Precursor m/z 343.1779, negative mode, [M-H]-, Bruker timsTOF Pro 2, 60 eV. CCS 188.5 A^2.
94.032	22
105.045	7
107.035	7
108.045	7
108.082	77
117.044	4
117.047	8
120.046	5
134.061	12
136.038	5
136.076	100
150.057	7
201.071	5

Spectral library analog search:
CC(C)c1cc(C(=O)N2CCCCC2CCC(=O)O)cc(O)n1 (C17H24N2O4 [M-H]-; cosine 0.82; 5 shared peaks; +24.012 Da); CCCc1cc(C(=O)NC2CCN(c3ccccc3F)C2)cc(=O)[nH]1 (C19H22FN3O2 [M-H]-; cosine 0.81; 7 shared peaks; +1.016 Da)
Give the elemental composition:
C18H24N4O3
Annotate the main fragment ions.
136.076 C8H10NO-, 134.061 C8H8NO-, 108.082 C7H10N-
Present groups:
amide; alcohol; pyridine; pyrrolidine; pyrazole
Annotated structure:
CC(C)c1cc(C(=O)N2CC(CO)C(c3cnn(C)c3)C2)cc(O)n1
